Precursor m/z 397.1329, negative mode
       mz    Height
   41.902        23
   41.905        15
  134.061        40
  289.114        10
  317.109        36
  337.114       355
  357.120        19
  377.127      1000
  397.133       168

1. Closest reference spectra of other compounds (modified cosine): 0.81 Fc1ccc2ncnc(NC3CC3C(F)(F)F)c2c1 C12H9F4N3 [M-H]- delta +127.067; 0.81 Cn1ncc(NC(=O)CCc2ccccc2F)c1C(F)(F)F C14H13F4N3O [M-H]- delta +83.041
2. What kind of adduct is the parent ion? [M-H]-
3. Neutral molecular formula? C20H19F5N2O
4. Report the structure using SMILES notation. Fc1ccc2c(CCNCc3cccc(OCC(F)(F)C(F)F)c3)c[nH]c2c1
5. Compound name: Idalopirdine
6. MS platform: Orbitrap ID-X
7. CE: 20% (normalized)
